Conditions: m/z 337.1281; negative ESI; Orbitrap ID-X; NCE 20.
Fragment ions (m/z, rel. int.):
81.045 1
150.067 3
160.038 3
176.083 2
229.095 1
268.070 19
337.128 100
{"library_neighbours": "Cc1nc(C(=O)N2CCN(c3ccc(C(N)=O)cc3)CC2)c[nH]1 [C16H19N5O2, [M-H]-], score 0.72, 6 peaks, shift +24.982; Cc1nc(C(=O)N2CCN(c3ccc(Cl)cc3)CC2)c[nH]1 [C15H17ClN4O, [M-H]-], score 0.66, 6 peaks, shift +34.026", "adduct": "[M-H]-", "formula": "C16H17F3N4O", "fragments": "150.067 C7H8N3O-", "smiles": "Cc1ncc(C(=O)N2CCN(c3cccc(C(F)(F)F)c3)CC2)[nH]1"}
